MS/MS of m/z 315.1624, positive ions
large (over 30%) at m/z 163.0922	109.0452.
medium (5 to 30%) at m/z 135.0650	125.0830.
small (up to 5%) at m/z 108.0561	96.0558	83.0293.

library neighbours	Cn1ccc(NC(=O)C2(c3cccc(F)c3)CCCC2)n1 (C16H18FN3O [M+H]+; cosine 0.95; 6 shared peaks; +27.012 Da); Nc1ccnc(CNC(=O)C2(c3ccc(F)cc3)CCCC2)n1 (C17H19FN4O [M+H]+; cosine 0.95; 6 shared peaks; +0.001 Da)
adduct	[M+H]+
neutral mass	314.1543
formula	C17H19FN4O
groups	amide, benzene ring, pyrimidine, aryl fluoride
smiles	Nc1ccnc(CNC(=O)C2(c3cccc(F)c3)CCCC2)n1
name	N-[(4-aminopyrimidin-2-yl)methyl]-1-(3-fluorophenyl)cyclopentane-1-carboxamide
instrument	Bruker timsTOF Pro 2
collision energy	40 eV
ccs	177.2
